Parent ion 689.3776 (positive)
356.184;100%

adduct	[2M+Na]+
formula	C19H27NO4
precursor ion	C38H54N2NaO8+
fragments	356.184 C19H27NNaO4+
rdbe	7
instrument	Bruker timsTOF Pro 2
collision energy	20 eV
ccs	245.8
